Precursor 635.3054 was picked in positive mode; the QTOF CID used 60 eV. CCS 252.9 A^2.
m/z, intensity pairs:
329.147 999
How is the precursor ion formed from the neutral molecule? [2M+Na]+
Formula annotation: C16H22N2O4
